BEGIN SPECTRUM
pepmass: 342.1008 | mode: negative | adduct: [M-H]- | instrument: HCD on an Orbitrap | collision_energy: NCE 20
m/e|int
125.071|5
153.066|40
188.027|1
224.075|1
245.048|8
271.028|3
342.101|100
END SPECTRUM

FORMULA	C18H18ClN3O2
SMILES	Clc1ccc(-c2cncc(C(=O)NCC(=O)NCC3CC3)c2)cc1
